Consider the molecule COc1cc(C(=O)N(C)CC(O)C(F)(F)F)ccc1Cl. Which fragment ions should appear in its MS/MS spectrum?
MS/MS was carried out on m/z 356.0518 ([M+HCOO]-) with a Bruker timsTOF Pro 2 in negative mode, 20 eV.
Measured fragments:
ABUNDANT (>30%): 240.043 [C11H11ClNO3-]
LESS ABUNDANT (5-30%): 310.047 [C12H12ClF3NO3-]
LOW ABUNDANCE (<5%): 183.020
CCS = 169.8
